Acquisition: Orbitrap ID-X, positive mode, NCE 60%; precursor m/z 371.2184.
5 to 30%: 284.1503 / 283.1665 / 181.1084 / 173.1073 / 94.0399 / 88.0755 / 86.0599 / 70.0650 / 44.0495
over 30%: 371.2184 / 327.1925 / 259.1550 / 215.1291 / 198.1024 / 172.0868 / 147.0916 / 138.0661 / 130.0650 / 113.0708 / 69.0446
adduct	[M+H]+
formula	C19H26N6O2
fragments	327.1925 C17H23N6O+, 88.0755 C4H10NO+, 86.0599 C4H8NO+
rdbe	10
smiles	Cc1ccc(C)c(Nc2nc(N3CCOCC3)nc(N3CCOCC3)n2)c1
